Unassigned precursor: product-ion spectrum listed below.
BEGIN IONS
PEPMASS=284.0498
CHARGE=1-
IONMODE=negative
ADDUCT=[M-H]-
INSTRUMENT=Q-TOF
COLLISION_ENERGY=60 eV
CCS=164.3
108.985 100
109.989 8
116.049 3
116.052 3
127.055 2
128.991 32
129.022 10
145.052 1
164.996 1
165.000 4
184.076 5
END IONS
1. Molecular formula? C13H13ClFNO3
2. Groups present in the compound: carboxylic acid; amide; benzene ring; aryl fluoride; aryl chloride
3. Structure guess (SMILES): O=C(O)CN(CC1CC1)C(=O)c1ccc(Cl)c(F)c1
